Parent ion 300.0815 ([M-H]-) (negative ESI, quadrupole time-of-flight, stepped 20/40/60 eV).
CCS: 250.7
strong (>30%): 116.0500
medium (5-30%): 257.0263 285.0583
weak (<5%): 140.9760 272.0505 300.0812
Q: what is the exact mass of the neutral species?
301.0885
Elemental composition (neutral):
C15H15N3O2S
Name:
N-(5-methoxy-1,3-thiazol-2-yl)-11-azatricyclo[6.2.1.0,2,7]undeca-2,4,6-triene-11-carboxamide
Putative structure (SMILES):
c1(OC)cnc(NC(=O)N2C3CCC2c2ccccc23)s1
